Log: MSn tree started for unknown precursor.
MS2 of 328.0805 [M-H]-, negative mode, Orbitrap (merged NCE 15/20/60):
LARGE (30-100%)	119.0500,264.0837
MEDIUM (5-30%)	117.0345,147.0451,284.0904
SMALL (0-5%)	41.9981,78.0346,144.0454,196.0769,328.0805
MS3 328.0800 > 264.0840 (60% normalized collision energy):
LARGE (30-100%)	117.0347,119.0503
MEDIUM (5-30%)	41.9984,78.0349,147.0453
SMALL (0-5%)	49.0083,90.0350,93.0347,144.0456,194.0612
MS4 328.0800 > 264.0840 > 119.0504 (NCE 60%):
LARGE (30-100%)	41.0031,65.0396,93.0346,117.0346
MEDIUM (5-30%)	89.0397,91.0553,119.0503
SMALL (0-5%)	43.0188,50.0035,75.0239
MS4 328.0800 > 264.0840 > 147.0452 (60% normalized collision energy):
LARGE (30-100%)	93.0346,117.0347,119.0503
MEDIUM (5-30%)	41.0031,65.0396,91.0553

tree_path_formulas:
C15H13F3NO4- -(CHFO2)-> C14H12F2NO2- -(C6H5F2NO)-> C8H7O-
C15H13F3NO4- -(CHFO2)-> C14H12F2NO2- -(C5H5F2N)-> C9H7O2-
Question: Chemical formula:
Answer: C15H14F3NO4
Question: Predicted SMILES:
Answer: c1cccc2c1OCC2C(=O)N1CCC(C(=O)O)(C(F)(F)F)C1
